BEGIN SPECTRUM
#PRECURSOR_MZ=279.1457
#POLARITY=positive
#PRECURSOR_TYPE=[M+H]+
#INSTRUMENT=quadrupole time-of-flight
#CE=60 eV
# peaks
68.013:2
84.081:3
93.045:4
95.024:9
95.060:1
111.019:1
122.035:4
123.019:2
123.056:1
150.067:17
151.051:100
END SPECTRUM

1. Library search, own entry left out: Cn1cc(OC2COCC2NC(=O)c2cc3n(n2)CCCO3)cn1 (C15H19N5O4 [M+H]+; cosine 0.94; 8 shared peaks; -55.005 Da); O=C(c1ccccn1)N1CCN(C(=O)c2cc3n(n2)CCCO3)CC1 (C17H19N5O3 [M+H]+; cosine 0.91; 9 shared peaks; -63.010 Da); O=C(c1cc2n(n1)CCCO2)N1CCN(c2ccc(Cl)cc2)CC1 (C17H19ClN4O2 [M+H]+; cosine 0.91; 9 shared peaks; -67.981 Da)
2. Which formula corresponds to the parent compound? C13H18N4O3
3. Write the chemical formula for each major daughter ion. 151.051 C7H7N2O2+; 150.067 C7H8N3O+; 95.024 C4H3N2O+
4. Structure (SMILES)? CC1C(=O)NCCCN1C(=O)c1cc2n(n1)CCCO2
